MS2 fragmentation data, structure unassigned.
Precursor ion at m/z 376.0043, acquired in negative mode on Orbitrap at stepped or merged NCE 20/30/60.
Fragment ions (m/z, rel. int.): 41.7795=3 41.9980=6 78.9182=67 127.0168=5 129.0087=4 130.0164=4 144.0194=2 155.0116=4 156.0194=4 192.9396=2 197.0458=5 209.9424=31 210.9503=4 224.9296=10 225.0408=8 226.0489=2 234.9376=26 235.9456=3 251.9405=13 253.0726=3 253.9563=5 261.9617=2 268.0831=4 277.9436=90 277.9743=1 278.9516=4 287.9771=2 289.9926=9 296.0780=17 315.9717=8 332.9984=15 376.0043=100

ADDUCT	[M-H]-
NEUTRAL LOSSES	CHNO (isocyanic acid) to 332.9984, BrH (hydrogen bromide) to 296.0780
FORMULA	C14H12BrN5O3
GROUPS	lactam; benzene ring; imidazole; aryl bromide
SMILES	O=C1CCC(c2noc(-c3cc(Br)cc4[nH]c(=O)[nH]c34)n2)CN1
